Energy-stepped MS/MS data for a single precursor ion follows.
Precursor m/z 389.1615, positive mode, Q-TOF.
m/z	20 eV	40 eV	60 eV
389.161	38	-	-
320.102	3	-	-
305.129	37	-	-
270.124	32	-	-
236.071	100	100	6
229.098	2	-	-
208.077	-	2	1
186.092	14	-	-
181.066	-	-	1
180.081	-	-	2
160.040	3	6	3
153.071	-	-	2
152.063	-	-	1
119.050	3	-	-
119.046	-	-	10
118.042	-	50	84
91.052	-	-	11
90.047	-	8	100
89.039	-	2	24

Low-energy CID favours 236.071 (C15H10NO2+), whereas high-energy CID favours 90.047 (C7H6+).
Identify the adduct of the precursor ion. [M+H]+
List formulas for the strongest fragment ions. 305.129 C19H17N2O2+, 270.124 C15H16N3O2+, 236.071 C15H10NO2+, 186.092 C12H12NO+, 90.047 C7H6+, 89.039 C7H5+
Top-ranked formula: C22H20N4O3
Deduced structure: Cc1nnc(C2CCCN2C(=O)c2cccc(COc3cccc(C#N)c3)c2)o1
